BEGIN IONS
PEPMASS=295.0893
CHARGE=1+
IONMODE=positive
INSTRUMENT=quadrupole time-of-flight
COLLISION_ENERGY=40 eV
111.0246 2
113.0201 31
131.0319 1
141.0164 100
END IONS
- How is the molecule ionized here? [M+H]+
- From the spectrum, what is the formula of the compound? C14H12F2N2O3
- Give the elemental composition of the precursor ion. C14H13F2N2O3+
- Peak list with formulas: 141.0164 C7H3F2O+, 113.0201 C6H3F2+
- Which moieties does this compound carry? amide; imide; benzene ring; aryl fluoride
- Structure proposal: c1(C(=O)N(C2CC2)C2CC(=O)NC2=O)ccc(F)c(F)c1
- Which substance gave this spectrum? N-cyclopropyl-N-(2,5-dioxopyrrolidin-3-yl)-3,4-difluorobenzamide
